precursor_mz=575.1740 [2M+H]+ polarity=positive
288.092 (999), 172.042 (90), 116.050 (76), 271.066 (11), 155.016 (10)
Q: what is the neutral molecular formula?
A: C13H13N5OS
Q: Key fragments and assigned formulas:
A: 288.092 C13H14N5OS+, 116.050 C8H6N+
Q: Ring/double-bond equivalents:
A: 10
Q: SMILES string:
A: Cc1nnc(SCc2ccc(C#N)cc2)n1CC(N)=O
Q: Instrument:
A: Bruker timsTOF Pro 2
Q: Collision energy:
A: 40 eV
Q: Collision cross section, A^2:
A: 218.4
